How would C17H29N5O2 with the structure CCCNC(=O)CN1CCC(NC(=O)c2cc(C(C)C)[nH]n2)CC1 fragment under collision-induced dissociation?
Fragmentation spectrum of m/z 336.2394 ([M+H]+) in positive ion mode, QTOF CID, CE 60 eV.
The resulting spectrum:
[94.053,0.02]
[96.082,0.14]
[122.048,0.06]
[136.088,0.22]
[137.072,1.00]
[206.130,0.07]
